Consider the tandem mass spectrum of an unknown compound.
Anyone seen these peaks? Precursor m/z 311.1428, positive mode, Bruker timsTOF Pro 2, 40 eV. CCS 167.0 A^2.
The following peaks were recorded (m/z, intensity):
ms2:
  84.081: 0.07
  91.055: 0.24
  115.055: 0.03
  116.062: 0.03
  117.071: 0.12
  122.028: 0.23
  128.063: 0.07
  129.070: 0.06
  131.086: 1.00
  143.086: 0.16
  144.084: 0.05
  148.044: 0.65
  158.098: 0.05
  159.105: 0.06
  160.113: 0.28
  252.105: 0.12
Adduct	[M+H]+
Formula	C15H22N2O3S
Smiles	CCS(=O)(=O)N1CCC(C(=O)NC)(c2ccccc2)CC1
